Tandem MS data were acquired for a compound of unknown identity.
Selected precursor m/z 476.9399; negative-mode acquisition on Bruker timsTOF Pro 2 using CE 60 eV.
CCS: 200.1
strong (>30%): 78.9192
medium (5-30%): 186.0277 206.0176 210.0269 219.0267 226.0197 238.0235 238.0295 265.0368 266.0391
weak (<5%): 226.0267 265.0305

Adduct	[M-H]-
Formula	C16H11BrClF3N4OS
Smiles	O=c1c(Cl)c(NCCc2ccc(Br)s2)cnn1-c1ccc(C(F)(F)F)cn1
